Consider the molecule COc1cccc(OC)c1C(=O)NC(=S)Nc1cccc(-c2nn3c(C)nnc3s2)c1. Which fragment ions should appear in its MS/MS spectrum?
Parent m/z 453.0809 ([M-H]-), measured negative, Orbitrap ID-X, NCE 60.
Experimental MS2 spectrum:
strong (>30%): 41.9979 [CNO-]
medium (5-30%): 57.9750 113.0044 159.0009
weak (<5%): 114.0122
